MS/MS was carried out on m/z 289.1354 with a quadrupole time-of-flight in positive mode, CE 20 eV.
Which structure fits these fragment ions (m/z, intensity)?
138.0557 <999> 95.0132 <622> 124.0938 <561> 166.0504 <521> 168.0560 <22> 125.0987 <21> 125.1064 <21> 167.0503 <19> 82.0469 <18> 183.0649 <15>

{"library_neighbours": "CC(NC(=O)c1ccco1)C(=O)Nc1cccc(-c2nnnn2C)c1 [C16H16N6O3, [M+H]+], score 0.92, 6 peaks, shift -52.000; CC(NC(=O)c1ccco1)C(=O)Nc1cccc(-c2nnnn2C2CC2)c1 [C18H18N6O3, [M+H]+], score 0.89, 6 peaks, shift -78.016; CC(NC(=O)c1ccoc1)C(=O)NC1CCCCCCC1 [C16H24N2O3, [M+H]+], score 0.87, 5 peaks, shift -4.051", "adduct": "[M+H]+", "formula": "C13H18F2N2O3", "fragments": "166.0504 C8H8NO3+, 124.0938 C5H12F2N+, 95.0132 C5H3O2+", "smiles": "CCCN(CC(F)F)C(=O)C(C)NC(=O)c1ccoc1"}
